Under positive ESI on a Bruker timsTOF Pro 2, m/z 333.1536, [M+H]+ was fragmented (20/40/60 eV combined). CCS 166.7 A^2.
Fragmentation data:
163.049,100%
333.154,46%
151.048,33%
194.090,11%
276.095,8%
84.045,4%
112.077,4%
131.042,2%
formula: C14H19F3N4O2
smiles: CCN1CC(C(=O)N(C)Cc2nccn2CC(F)(F)F)CC1=O
